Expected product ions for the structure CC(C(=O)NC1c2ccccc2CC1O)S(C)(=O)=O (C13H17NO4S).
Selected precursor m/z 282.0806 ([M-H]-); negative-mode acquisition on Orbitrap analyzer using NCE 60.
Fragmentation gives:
41.9981:38 63.9620:50 78.9854:100 91.9933:7 107.0168:29 128.0502:6 130.0419:12 146.0606:22
